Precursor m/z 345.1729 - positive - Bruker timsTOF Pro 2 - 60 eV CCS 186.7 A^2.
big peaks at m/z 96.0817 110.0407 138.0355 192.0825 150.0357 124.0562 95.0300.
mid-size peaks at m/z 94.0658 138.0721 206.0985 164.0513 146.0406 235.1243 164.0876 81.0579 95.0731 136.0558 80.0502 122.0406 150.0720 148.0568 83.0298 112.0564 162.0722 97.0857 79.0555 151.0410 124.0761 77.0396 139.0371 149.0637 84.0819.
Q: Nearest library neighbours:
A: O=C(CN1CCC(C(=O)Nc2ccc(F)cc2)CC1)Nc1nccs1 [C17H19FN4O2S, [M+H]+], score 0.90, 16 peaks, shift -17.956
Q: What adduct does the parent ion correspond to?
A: [M+H]+
Q: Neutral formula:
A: C18H21FN4O2
Q: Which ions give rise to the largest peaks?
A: 192.0825 C11H11FNO+; 150.0357 C8H5FNO+; 138.0355 C7H5FNO+; 110.0407 C6H5FN+; 96.0817 C6H10N+
Q: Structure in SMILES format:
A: O=C(Nc1cccc(F)c1)C1CCN(Cc2noc(C3CC3)n2)CC1
